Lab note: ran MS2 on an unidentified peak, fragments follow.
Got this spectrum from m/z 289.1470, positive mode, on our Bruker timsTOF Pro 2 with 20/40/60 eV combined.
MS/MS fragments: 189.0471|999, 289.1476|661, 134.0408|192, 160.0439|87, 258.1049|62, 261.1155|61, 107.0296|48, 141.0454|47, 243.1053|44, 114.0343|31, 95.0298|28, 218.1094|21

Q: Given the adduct [M+H]+, what is the neutral mass? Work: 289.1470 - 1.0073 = 288.1397 Da.
Mass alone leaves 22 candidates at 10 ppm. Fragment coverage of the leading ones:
C17H21ClN2 +1.4 ppm, 70%
C7H19ClF2N8 +2.8 ppm, 69%
C15H17FN4O +3.8 ppm, 100%
C8H14F2N10 +9.1 ppm, 29%
C17H21ClN2 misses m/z 160.0439; C15H17FN4O gets it as C9H5FN2+.
Final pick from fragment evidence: C15H17FN4O, at +3.8 ppm, RDBE 9.
Explained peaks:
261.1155 C13H14FN4O+, loss of ethylene (C2H4)
258.1049 C14H13FN3O+, loss of methylamine (CH5N)
243.1053 C13H12FN4+, loss of C2H6O
189.0471 C10H6FN2O+, loss of C5H12N2
160.0439 C9H5FN2+, loss of C6H13N2O
Product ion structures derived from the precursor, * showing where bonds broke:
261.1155 *NCC(*)N(C)C(=O)c1ccn(-c2ccccc2F)n1
189.0471 *C(=O)c1ccn(-c2ccccc2F)n1
160.0439 *c1ccn(-c2ccccc2F)n1
So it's CN(C(=O)c1ccn(-c2ccccc2F)n1)C1CCNC1, which fits C15H17FN4O.
